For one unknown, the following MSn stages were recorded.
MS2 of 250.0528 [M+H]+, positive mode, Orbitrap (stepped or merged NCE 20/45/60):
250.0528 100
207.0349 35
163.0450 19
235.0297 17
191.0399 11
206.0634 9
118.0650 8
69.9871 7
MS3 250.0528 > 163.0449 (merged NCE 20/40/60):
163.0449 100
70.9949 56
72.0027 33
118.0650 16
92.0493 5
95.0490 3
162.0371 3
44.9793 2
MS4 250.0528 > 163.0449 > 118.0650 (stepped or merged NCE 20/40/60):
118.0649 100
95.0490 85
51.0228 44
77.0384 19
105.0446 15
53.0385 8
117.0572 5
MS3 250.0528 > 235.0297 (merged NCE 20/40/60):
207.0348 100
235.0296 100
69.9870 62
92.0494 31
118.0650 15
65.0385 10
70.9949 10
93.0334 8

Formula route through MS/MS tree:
C12H12NO3S+ -(C3H3O3)-> C9H9NS+ -(CHS)-> C8H8N+
C12H12NO3S+ -(CH3)-> C11H9NO3S+
What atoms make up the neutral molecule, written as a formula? C12H11NO3S. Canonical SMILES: COc1ccc(-c2nc(C)c(C(=O)O)s2)cc1.
